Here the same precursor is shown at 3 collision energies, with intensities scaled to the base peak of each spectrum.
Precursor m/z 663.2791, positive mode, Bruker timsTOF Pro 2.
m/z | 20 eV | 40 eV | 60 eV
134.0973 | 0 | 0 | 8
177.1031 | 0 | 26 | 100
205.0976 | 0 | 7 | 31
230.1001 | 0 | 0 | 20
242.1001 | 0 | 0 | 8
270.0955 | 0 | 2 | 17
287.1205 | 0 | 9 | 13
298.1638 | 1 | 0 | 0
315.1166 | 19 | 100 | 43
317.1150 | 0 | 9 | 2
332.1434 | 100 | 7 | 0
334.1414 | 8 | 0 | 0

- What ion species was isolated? [2M+H]+
- Which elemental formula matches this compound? C17H21N3O2S
- What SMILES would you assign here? Cc1ccc(NC(C)C(=O)NCCc2cccs2)cc1C(N)=O
